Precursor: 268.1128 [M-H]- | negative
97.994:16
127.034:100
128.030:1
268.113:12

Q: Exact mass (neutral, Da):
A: 269.1198
Q: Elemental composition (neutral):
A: C12H19N3O2S
Q: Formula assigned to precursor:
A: C12H18N3O2S-
Q: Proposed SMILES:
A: CCc1csc(NC(=O)NC(C)C2CCCO2)n1
Q: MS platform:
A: Bruker timsTOF Pro 2
Q: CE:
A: 20/40/60 eV combined
Q: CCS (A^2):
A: 168.4
